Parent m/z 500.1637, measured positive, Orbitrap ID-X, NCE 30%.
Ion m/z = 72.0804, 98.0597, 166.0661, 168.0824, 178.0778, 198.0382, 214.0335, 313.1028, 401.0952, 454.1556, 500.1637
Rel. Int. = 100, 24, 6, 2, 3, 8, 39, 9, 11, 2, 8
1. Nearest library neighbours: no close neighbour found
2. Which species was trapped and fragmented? [M+H]+
3. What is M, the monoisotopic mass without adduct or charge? 499.1553
4. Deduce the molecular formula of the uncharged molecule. C23H25F4N3O3S
5. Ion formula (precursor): C23H26F4N3O3S+
6. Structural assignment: O=C(C(Cc1cccc(C(F)(F)F)c1)NS(=O)(=O)c1cc(F)c2c(c1)CCNC2)N1CCCC1
7. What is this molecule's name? PFI-2
